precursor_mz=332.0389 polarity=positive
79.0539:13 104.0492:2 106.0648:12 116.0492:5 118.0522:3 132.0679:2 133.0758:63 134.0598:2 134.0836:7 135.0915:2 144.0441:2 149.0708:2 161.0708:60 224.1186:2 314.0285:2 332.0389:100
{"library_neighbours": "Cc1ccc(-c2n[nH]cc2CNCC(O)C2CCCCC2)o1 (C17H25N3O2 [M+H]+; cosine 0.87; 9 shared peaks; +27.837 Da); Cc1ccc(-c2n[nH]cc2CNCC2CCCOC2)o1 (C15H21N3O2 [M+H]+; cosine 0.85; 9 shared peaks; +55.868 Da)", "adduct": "[M+H]+", "formula": "C15H14BrN3O", "rdbe": "10", "smiles": "O=C(Nc1ccccc1Br)c1ncnc2c1CCCC2", "instrument": "Orbitrap ID-X", "collision_energy": "stepped or merged NCE 20/45/60"}
